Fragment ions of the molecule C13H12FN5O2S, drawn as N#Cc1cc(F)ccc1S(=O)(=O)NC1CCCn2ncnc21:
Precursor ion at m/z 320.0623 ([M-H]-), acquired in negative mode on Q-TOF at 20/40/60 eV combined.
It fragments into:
mass | 68.026 | 74.004 | 100.020 | 120.026 | 135.037 | 183.987 | 198.998 | 320.063
Abundance | 0.10 | 0.03 | 0.18 | 0.52 | 0.07 | 0.33 | 0.10 | 1.00
assignment | C2H2N3- | - | C7H2N- | C7H3FN- | - | C7H3FNO2S- | C7H4FN2O2S- | C13H11FN5O2S-
Ion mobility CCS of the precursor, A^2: 167.4
